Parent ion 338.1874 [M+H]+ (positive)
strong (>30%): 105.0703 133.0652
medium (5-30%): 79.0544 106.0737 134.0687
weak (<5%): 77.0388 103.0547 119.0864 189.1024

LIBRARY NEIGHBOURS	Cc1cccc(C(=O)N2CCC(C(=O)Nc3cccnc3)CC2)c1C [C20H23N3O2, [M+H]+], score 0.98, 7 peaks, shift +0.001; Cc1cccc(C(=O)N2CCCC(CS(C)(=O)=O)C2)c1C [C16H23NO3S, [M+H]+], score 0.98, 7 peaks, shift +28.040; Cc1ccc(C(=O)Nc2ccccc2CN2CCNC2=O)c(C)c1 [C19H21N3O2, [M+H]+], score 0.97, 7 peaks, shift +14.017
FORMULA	C20H23N3O2
FRAGMENTS	133.0652 C9H9O+, 105.0703 C8H9+, 77.0388 C6H5+
RDBE	11
SMILES	Cc1ccc(C)c(C(=O)Nc2cc(C(N)=O)ccc2N2CCCC2)c1
INSTRUMENT	Bruker timsTOF Pro 2
COLLISION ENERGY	40 eV
CCS	187.5
